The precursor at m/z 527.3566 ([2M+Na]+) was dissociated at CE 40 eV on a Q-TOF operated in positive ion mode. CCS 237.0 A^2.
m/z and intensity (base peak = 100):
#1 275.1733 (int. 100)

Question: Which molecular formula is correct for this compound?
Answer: C14H24N2O2
